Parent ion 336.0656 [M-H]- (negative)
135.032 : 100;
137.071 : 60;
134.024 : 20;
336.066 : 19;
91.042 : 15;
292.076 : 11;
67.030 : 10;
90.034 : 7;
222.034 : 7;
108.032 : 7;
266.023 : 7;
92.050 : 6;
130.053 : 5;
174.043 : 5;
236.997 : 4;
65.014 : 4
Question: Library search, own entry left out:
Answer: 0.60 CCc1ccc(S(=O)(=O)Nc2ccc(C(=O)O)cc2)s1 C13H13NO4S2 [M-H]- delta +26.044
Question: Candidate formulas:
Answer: C14H15N3O5S (-1.1 ppm), C11H17Cl2F4N3 (-2.0 ppm), C8H21Cl2N5O3S (-4.0 ppm), C13H18F2NO3PS (+4.7 ppm); 45 CHNOPSFCl formulas within 5 ppm
Question: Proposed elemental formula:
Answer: C14H15N3O5S
Question: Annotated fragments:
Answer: 292.076 C13H14N3O3S-; 137.071 C7H9N2O-; 135.032 C7H5NO2-; 134.024 C7H4NO2-; 91.042 C6H5N-
Question: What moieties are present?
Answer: carboxylic acid; aniline nitrogen; sulfonamide; benzene ring; pyrazole
Question: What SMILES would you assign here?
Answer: O=C(O)c1ccc(NS(=O)(=O)c2cnn(C3CCOC3)c2)cc1
Question: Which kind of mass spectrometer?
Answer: Orbitrap ID-X
Question: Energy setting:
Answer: NCE 45
